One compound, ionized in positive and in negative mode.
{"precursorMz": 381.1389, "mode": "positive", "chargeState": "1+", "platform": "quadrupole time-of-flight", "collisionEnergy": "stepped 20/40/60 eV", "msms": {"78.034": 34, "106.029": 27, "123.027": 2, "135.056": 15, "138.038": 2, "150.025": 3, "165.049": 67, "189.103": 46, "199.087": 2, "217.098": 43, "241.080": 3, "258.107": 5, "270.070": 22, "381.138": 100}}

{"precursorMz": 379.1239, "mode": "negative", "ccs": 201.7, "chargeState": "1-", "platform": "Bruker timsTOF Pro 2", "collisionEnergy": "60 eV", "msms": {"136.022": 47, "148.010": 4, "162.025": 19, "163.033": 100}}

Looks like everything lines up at 380.1316 from 381.1389 as [M+H]+, 380.1312 from 379.1239 as [M-H]- neutral.
{"formula": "C20H20N4O2S", "fragments": "from the [M+H]+ precursor, 217.098 C12H13N2O2+; 189.103 C11H13N2O+; 165.049 C8H9N2S+; 106.029 C6H4NO+; 78.034 C5H4N+", "smiles": "c1ccc(C(=O)N2CCC(C(=O)Nc3nc4ccc(C)cc4s3)CC2)nc1", "name": "N-(6-methyl-1,3-benzothiazol-2-yl)-1-(pyridine-2-carbonyl)piperidine-4-carboxamide"}
